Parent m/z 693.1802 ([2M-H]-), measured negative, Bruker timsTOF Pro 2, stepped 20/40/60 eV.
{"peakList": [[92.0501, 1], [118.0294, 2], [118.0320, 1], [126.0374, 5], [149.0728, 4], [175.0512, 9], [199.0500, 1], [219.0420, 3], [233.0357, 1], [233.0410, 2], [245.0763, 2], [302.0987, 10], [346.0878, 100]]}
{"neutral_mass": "347.0940", "formula": "C16H17N3O4S", "fragments": "175.0512 C9H7N2O2-; 149.0728 C8H9N2O-; 126.0374 C6H8NS-", "smiles": "CC(C)c1ncc(C(=O)Nc2ccc(C(=O)NCC(=O)O)cc2)s1"}
